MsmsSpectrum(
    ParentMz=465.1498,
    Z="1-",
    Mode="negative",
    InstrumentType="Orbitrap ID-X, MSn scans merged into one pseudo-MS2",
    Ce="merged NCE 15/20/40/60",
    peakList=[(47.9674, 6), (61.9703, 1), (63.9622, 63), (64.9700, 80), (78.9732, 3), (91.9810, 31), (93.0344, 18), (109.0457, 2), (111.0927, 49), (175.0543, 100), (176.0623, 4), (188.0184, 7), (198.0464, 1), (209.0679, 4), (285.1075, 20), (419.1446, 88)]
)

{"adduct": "[M+HCOO]-", "neutral_mass": "420.1519", "formula": "C21H25FN2O4S", "fragments": "419.1446 C21H24FN2O4S-; 175.0543 C6H11N2O2S-; 64.9700 HO2S-", "rdbe": "10", "smiles": "O=C(COc1ccccc1)N1CCC(CNS(=O)(=O)Cc2cccc(F)c2)CC1"}
